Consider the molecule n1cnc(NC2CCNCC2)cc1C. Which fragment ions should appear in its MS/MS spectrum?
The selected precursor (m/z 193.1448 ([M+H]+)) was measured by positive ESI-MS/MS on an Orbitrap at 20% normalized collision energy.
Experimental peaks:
56.0492 = 22 [C3H6N+], 84.0804 = 249 [C5H10N+], 110.0710 = 420 [C5H8N3+], 112.0866 = 30, 193.1448 = 999 [C10H17N4+]
